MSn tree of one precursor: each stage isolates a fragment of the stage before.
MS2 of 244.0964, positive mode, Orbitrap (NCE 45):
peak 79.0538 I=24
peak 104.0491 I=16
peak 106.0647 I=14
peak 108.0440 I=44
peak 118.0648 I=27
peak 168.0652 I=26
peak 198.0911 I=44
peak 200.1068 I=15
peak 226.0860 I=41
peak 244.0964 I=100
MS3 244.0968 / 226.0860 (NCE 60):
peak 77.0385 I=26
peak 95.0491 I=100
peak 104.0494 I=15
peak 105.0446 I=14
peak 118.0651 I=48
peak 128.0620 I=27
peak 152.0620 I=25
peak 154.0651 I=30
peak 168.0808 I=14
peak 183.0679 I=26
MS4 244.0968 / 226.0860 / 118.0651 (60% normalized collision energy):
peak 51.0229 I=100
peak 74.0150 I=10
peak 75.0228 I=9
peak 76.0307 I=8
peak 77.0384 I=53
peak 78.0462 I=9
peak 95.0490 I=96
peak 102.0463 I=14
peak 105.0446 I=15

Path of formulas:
C14H14NO3+, minus H2O gives C14H12NO2+
Ionized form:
[M+H]+
Q: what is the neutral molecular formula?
C14H13NO3
SMILES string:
Cc1cc(=O)n(-c2ccccc2)c(C)c1C(=O)O
